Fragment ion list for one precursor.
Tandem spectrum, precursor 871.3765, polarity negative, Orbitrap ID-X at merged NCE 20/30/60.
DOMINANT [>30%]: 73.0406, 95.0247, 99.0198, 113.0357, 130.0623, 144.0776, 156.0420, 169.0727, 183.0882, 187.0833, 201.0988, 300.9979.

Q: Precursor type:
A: [M-H]-
Q: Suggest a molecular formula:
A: C42H52N10O11
Q: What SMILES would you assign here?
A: CC(NC(=O)CN)C(=O)NC(CO)C(=O)NC(Cc1ccccc1)C(=O)NC(Cc1ccc(O)cc1)C(=O)NC(CO)C(=O)NC(Cc1c[nH]c2ccccc12)C(=O)NCC(N)=O
Q: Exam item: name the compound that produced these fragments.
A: Leucokinin VIII
